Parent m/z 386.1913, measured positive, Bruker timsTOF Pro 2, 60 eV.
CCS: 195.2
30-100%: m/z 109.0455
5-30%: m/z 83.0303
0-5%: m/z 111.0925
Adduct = [M+H]+
Neutral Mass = 385.1835
Formula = C18H28FN3O3S
Fragments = 109.0455 C7H6F+
Groups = amide; tertiary amine; sulfonamide; benzene ring; aryl fluoride
Smiles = CC(C)(C)NC(=O)CN1CCCN(S(=O)(=O)Cc2ccc(F)cc2)CC1
Name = N-tert-butyl-2-{4-[(4-fluorophenyl)methanesulfonyl]-1,4-diazepan-1-yl}acetamide
